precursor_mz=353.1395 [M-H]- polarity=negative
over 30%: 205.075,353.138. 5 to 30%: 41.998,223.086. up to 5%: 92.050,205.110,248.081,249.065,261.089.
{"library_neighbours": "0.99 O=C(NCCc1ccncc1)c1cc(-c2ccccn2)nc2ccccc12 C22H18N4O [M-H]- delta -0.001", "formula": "C22H18N4O", "fragments": "248.081 C15H10N3O-, 205.075 C14H9N2-, 92.050 C6H6N-, 41.998 CNO-", "smiles": "O=C(NCCc1ccncc1)c1cc(-c2ccncc2)nc2ccccc12", "instrument": "Orbitrap ID-X", "collision_energy": "20% (normalized)"}
